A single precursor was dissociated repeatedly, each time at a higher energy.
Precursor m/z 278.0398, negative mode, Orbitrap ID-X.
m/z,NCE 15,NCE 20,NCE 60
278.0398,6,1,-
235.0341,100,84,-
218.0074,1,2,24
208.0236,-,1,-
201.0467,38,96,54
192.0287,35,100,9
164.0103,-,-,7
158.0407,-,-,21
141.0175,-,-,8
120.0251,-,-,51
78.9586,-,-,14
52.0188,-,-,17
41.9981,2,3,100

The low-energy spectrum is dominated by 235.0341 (C11H8FN2OS-), the high-energy spectrum by 41.9981 (CNO-).
Adduct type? [M-H]-
Identify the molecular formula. C12H10FN3O2S
Identify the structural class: Thiophenes / Thiophene carboxylic acids and derivatives
Annotated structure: NC(=O)Nc1sc(-c2ccc(F)cc2)cc1C(N)=O
Identified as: TPCA-1
